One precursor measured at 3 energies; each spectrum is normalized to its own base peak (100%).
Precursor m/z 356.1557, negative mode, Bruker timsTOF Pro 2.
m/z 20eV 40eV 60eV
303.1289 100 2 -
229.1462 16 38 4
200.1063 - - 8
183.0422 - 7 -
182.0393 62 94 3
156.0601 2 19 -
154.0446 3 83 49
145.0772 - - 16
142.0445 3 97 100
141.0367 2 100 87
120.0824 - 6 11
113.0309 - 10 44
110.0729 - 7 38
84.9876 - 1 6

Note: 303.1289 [C15H19N4OS-] is the top peak at low CE, replaced by 142.0445 [C5H8N3S-] once the energy is high.
Adduct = [M-H]-
Fragments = 303.1289 C15H19N4OS-, 182.0393 C7H8N3OS-, 156.0601 C6H10N3S-, 154.0446 C6H8N3S-, 142.0445 C5H8N3S-, 120.0824 C8H10N-, 110.0729 C5H8N3-
Formula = C18H23N5OS
Smiles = CCCc1nnc(SCC(=O)N(CCC#N)c2cc(C)cc(C)c2)[nH]1
